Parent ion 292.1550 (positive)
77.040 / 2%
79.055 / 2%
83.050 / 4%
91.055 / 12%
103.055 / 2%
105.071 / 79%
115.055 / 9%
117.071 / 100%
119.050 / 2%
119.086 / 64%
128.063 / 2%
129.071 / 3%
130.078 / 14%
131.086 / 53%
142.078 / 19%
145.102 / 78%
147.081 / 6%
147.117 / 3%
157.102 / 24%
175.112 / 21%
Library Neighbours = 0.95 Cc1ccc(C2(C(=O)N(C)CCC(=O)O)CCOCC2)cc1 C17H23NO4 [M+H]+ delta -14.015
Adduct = [M+H]+
Formula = C16H21NO4
Groups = carboxylic acid; amide; benzene ring
Smiles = Cc1ccc(C2(C(=O)N(C)CC(=O)O)CCOCC2)cc1
Instrument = Bruker timsTOF Pro 2
Collision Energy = 40 eV
Ccs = 162.8
